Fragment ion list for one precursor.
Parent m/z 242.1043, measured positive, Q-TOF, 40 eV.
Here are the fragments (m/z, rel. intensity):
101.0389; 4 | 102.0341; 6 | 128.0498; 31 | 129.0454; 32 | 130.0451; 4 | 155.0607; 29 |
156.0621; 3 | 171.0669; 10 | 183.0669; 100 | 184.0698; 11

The [M+H]+ assignment implies a neutral mass of 242.1043 - 1.0073 = 241.0970 Da.
For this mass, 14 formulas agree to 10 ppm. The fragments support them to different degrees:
C12H11N5O +2.8 ppm, 92%
C8H16FNO6 +3.6 ppm, 48%
C10H16N3O2P -4.1 ppm, 19%
C7H11F4N5 +8.2 ppm, 65%
C7H17FN3O3P -8.8 ppm, 29%
Fragment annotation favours C12H11N5O, with a +2.8 ppm error and RDBE of 10.
Working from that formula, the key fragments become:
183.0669 C10H7N4+, loss of C2H5NO
171.0669 C9H7N4+, loss of C3H5NO
Which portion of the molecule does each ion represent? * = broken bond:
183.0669 *Cc1nc2c3ccccc3ncn2n1
171.0669 *c1nc2c3ccccc3ncn2n1
The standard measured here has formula C12H11N5O and structure CC(=O)NCc1nc2c3ccccc3ncn2n1.
